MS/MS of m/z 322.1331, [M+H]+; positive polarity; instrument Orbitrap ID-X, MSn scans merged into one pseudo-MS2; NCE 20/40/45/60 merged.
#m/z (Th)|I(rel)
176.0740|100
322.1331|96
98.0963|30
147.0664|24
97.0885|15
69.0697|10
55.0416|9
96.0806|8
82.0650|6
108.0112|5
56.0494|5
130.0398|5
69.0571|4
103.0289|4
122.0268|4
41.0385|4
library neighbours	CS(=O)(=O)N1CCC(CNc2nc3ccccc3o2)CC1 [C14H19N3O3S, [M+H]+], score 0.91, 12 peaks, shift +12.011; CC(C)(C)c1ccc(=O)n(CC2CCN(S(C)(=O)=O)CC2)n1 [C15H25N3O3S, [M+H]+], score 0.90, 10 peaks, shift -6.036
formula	C14H19N5O2S
fragments	176.0740 C7H14NO2S+; 147.0664 C7H7N4+; 98.0963 C6H12N+
groups	sulfonamide; pyridine; piperidine; pyrimidine
smiles	CS(=O)(=O)N1CCC(CNc2ncnc3cnccc23)CC1
